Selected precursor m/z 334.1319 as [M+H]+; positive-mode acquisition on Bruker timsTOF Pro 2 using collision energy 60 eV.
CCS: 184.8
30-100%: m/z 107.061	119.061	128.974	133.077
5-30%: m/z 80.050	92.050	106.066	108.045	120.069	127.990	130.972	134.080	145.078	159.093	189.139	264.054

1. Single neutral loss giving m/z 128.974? C12H19N3
2. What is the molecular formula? C17H20ClN3O2
3. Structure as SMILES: CC1CCN(c2ccc(CNC(=O)c3ccoc3Cl)cn2)CC1
